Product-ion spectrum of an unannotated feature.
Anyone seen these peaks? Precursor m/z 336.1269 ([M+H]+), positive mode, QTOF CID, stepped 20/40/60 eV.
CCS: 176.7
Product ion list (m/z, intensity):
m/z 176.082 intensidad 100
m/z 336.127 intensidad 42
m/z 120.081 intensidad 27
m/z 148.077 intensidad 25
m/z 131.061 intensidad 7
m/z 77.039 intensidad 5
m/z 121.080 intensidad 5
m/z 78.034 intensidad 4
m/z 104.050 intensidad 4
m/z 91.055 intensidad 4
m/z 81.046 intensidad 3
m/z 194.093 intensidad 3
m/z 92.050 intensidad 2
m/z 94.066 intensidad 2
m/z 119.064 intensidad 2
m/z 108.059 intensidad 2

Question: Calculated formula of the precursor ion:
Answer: C15H16F2N5O2+
Question: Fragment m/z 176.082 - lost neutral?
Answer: C6H6F2N2O
Question: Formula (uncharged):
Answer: C15H15F2N5O2
Question: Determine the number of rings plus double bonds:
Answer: 10
Question: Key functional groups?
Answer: amide, aniline nitrogen, pyridine, pyrrolidine
Question: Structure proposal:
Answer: O=C(Nc1ncccc1OC(F)F)c1ccc(N2CCCC2)nn1
